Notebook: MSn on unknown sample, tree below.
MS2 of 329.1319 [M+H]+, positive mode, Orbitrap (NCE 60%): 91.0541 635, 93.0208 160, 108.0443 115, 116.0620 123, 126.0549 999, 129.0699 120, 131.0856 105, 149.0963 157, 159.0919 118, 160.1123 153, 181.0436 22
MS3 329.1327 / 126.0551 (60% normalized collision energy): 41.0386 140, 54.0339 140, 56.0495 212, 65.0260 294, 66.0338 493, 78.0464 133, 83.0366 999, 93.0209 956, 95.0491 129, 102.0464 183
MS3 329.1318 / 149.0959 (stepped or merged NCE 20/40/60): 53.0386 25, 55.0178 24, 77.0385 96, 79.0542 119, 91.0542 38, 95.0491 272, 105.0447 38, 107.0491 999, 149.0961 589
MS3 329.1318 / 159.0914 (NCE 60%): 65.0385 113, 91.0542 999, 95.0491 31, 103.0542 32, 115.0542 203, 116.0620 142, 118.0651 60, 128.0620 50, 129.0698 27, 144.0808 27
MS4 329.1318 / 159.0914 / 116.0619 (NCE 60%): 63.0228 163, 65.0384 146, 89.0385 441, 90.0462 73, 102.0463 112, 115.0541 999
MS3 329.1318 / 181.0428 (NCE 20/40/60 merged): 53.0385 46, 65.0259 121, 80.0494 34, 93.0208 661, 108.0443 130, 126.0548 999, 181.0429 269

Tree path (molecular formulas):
C18H21N2O2S+, minus C8H8N2OS gives C10H13O+
C18H21N2O2S+, minus C10H12O gives C8H9N2OS+
Which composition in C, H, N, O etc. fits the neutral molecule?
C18H20N2O2S
What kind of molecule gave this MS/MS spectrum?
Benzenoids / Tetralins
Connectivity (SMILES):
COc1cccc(N(C)C(=S)Oc2ccc3c(c2)CCCC3)n1
Q: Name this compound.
Liranaftate
